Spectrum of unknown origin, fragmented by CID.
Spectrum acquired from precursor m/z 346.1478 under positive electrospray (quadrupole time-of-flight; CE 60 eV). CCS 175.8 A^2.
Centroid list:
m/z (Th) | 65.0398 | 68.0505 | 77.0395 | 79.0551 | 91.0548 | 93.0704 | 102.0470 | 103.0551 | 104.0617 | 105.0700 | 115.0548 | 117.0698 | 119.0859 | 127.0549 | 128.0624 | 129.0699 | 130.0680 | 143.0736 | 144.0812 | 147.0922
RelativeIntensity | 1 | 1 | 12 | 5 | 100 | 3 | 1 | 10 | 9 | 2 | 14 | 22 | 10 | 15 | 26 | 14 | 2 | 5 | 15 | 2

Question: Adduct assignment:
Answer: [M+H]+
Question: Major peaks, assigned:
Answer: 144.0812 C10H10N+, 128.0624 C10H8+, 127.0549 C10H7+, 117.0698 C9H9+, 91.0548 C7H7+
Question: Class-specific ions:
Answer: 91.0548 = benzyl/tropylium; 77.0395 = phenyl
Question: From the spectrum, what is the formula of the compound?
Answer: C19H23NO3S
Question: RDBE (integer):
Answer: 9
Question: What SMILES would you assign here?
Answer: C1(c2ccccc2)CC(O)CN1S(=O)(=O)c1ccc(C(C)C)cc1
Question: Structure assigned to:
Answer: 5-phenyl-1-[4-(propan-2-yl)benzenesulfonyl]pyrrolidin-3-ol
